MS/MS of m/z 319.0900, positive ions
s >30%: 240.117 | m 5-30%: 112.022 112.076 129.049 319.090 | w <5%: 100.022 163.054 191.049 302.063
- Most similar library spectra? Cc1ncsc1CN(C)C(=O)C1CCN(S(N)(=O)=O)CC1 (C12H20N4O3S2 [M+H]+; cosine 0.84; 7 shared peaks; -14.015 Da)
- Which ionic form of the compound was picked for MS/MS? [M+H]+
- Determine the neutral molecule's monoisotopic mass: 318.0820
- Which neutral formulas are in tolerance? C9H12F2N8OS (+1.4 ppm), C8H19FN4O4S2 (-1.4 ppm), C11H18N4O3S2 (+2.2 ppm), C14H14F4N2S (+4.2 ppm); 74 CHNOPSFCl formulas within 10 ppm
- Neutral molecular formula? C11H18N4O3S2
- Which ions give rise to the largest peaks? 240.117 C11H18N3OS+; 112.076 C6H10NO+; 112.022 C5H6NS+
- Structure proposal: Cc1ncc(CNC(=O)C2CCN(S(N)(=O)=O)CC2)s1
- MS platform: Bruker timsTOF Pro 2
- Which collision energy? 20 eV
- CCS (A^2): 160.8
